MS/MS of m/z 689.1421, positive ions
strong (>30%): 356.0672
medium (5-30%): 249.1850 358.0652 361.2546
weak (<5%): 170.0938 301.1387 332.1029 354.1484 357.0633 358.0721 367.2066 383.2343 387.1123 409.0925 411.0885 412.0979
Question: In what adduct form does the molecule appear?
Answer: [2M+Na]+
Question: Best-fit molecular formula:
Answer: C17H16ClNO4
Question: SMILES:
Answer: COc1cc(OC)cc(C(=O)Nc2cc(Cl)cc3c2OCC3)c1
Question: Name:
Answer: N-(5-chloro-2,3-dihydro-1-benzofuran-7-yl)-3,5-dimethoxybenzamide
Question: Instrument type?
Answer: Bruker timsTOF Pro 2
Question: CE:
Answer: stepped 20/40 eV
Question: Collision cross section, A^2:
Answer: 262.6
